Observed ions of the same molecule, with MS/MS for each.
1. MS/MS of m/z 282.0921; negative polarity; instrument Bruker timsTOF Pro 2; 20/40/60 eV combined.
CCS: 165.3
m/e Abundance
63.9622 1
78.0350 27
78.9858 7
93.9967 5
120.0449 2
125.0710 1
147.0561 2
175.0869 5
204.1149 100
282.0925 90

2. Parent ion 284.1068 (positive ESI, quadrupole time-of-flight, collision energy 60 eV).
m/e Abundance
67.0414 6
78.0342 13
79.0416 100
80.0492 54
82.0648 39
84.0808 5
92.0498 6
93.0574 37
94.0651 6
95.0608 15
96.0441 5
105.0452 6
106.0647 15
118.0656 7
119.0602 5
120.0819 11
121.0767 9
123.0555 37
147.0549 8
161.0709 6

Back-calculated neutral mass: 283.0994 from 282.0921 as [M-H]-, 283.0995 from 284.1068 as [M+H]+.
What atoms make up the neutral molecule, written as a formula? C12H17N3O3S
Peak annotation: from the [M+H]+ precursor, 123.0555 C6H7N2O+, 93.0574 C6H7N+, 82.0648 C5H8N+, 80.0492 C5H6N+, 79.0416 C5H5N+
Compound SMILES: CS(=O)(=O)N1CCC(NC(=O)c2ccncc2)CC1
